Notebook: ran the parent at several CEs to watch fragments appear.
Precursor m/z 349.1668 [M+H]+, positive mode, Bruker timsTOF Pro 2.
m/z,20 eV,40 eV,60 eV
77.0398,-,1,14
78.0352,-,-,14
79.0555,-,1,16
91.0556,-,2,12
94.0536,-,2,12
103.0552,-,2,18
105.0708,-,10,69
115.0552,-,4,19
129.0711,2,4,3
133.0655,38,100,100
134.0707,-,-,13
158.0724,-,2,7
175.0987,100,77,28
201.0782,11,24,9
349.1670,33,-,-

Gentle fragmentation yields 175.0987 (C9H11N4+) as the main ion, while stronger fragmentation makes 133.0655 (C9H9O+) the main ion.
Fragments: 201.0782 C10H9N4O+; 175.0987 C9H11N4+; 133.0655 C9H9O+; 115.0552 C9H7+; 105.0708 C8H9+; 103.0552 C8H7+; 91.0556 C7H7+; 79.0555 C6H7+
Formula: C20H20N4O2
Smiles: Cc1cc(NC(=O)CC2OCCc3ccccc32)n(-c2ccccn2)n1
